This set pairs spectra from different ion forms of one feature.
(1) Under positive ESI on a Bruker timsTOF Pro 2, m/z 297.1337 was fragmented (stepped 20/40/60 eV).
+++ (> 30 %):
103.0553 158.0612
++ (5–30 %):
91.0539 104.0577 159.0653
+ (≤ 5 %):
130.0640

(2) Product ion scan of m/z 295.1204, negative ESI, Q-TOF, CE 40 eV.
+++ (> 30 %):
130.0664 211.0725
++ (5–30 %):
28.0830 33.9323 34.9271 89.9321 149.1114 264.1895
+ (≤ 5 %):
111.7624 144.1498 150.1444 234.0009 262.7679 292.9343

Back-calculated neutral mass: 296.1264 from 297.1337 as [M+H]+, 296.1277 from 295.1204 as [M-H]-.
Formula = C16H16N4O2
Fragments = from the [M+H]+ precursor, 158.0612 C10H8NO+, 130.0640 C9H8N+
Smiles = Cc1ccc2cc(C(=O)NCc3nnc(C4CC4)o3)[nH]c2c1
Name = N-[(5-cyclopropyl-1,3,4-oxadiazol-2-yl)methyl]-6-methyl-1H-indole-2-carboxamide
